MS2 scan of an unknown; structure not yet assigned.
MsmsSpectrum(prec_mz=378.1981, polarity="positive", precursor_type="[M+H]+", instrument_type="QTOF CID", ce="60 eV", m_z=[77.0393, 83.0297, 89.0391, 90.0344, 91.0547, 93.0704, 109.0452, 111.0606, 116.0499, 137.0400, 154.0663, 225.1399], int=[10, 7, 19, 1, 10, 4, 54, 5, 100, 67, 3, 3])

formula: C23H24FN3O
smiles: Cc1cc(F)ccc1C(=O)NC1CC2CCC(C1)N2Cc1ccc(C#N)cc1
